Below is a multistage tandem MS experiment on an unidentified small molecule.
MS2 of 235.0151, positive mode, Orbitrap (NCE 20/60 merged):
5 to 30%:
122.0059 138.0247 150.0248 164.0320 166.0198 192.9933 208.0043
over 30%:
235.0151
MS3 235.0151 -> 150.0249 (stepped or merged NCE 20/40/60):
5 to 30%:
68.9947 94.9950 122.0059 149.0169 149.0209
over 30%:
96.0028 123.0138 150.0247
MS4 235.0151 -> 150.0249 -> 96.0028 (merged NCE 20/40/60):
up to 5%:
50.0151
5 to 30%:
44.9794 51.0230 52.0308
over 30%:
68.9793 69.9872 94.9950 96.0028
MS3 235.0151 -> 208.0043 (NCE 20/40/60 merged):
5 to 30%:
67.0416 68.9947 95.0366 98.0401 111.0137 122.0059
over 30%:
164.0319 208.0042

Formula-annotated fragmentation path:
C8H6F3N2OS+ -(CF3O)-> C7H6N2S+ -(C2H2N2)-> C5H4S+
C8H6F3N2OS+ -(CHN)-> C7H5F3NOS+
Adduct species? [M+H]+
Q: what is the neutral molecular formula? C8H5F3N2OS
Q: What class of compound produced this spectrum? Benzothiazoles
Give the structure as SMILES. s1c(N)nc2ccc(OC(F)(F)F)cc12
Proposed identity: riluzole
